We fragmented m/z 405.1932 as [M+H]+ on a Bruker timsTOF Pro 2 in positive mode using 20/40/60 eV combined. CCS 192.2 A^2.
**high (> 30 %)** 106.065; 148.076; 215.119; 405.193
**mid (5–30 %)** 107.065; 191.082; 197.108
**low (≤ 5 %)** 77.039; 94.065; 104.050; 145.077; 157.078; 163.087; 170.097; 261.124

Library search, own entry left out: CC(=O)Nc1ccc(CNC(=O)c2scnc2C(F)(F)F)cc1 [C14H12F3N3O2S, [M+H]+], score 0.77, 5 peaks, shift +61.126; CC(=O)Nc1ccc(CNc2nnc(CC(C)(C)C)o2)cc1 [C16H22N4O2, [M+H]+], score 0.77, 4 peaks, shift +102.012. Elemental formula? C23H24N4O3. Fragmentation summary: 261.124 C14H17N2O3+; 215.119 C13H15N2O+; 197.108 C13H13N2+; 191.082 C10H11N2O2+; 148.076 C9H10NO+; 106.065 C7H8N+; 104.050 C7H6N+; 77.039 C6H5+. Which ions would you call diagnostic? 77.039 = phenyl. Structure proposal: CC(=O)Nc1ccc(CNC(=O)C2CCOC2c2cnn(-c3ccccc3)c2)cc1.
